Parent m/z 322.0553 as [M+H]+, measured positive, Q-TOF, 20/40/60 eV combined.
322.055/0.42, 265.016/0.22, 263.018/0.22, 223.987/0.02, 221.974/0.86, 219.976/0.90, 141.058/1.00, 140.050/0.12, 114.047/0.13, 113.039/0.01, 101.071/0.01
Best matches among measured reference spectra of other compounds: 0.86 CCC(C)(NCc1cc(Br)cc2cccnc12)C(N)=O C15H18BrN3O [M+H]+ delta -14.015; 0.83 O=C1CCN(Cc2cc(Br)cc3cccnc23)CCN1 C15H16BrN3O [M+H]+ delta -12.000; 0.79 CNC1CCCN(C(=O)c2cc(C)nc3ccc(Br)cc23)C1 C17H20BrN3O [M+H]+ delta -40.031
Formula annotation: C14H16BrN3O
What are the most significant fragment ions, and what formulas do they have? 263.018 C12H12BrN2+, 219.976 C10H7BrN+, 141.058 C10H7N+, 140.050 C10H6N+
Anyone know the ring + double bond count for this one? 8
Tentative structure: CNC(=O)CN(C)Cc1cc(Br)cc2cccnc12
